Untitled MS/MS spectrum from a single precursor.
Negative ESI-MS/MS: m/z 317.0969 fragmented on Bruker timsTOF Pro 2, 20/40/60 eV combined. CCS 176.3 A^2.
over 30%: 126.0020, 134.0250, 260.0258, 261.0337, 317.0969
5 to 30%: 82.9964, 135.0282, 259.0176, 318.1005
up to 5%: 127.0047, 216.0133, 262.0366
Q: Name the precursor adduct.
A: [M-H]-
Q: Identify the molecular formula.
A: C16H18N2O3S
Q: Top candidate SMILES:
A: CC(C)(C)Oc1ccccc1NC(=O)c1cc(C(N)=O)cs1
